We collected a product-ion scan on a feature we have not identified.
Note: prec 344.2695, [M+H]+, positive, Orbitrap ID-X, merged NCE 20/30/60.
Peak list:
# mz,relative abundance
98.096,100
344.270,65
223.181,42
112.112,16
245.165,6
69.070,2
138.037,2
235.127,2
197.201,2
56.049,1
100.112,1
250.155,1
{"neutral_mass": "343.2624", "fragments": "223.181 C13H23N2O+; 112.112 C7H14N+; 98.096 C6H12N+", "formula": "C21H33N3O", "groups": "tertiary amine; urea; benzene ring; piperidine", "smiles": "Cc1cccc(NC(=O)N2CCC(CN3CCCC(C)C3)CC2)c1C"}
